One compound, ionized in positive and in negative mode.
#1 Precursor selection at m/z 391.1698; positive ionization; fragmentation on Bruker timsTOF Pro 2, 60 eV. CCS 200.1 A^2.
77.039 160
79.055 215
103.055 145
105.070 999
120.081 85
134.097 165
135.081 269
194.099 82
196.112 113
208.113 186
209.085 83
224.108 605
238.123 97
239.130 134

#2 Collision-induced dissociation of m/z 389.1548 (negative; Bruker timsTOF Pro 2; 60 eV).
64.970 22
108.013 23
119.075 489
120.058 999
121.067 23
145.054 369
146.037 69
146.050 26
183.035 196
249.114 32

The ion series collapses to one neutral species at 390.1625 from 391.1698 as [M+H]+; 390.1621 from 389.1548 as [M-H]-.
What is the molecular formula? C20H26N2O4S. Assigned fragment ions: from the [M+H]+ precursor, 135.081 C9H11O+, 134.097 C9H12N+, 105.070 C8H9+, 79.055 C6H7+, 77.039 C6H5+. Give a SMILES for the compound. COc1ccc(C)cc1CC(=O)Nc1cc(S(=O)(=O)N(C)C)cc(C)c1C.
